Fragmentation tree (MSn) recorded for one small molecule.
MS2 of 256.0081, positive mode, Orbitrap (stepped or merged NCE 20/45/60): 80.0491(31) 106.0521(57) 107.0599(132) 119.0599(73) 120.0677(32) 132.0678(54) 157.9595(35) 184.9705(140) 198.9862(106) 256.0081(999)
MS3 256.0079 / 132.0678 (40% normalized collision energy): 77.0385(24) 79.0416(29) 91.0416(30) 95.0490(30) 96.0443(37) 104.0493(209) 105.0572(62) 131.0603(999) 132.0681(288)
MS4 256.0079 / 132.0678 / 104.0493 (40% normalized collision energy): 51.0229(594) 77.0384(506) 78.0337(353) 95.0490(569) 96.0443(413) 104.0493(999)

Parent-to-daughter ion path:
C9H11BrN3O+, minus CH3BrNO gives C8H8N2+, minus CH2N gives C7H6N+
- Precursor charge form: [M+H]+
- What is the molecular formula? C9H10BrN3O
- Molecular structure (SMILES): N1CCN(c2cncc(Br)c2)CC1=O
